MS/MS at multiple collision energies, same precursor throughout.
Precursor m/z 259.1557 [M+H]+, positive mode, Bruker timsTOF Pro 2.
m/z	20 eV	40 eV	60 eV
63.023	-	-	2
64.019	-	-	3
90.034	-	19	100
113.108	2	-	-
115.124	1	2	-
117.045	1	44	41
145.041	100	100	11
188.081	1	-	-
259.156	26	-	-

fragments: 145.041 C8H5N2O+, 117.045 C7H5N2+
formula: C14H18N4O
smiles: c1cc(C(=O)N2CCN(C)CC2C)c2[nH]ncc2c1
